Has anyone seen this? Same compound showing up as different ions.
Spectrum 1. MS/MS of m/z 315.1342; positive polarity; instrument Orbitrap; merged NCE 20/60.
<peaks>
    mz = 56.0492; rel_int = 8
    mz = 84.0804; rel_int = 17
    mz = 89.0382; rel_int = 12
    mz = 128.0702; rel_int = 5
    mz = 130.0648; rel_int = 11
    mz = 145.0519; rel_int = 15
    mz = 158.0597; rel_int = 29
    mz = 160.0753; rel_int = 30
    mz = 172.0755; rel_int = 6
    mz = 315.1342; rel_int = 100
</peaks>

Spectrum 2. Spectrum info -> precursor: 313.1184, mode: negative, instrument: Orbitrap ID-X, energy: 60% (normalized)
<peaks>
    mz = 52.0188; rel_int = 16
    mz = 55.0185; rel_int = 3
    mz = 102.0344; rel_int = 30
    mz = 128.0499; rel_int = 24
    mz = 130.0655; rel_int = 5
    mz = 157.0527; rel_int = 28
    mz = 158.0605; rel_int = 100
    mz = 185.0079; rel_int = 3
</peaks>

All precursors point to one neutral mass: 314.1269 from 315.1342 as [M+H]+, 314.1257 from 313.1184 as [M-H]-.
Which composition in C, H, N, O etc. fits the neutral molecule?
C17H18N2O4
Which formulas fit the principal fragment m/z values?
from the [M-H]- precursor, 158.0605 C10H8NO-, 157.0527 C10H7NO-, 128.0499 C9H6N-, 102.0344 C7H4N-, 52.0188 C3H2N-
What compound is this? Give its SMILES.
Cn1c(C(=O)N2CCCC(C(=O)O)C2)cc(=O)c2ccccc21
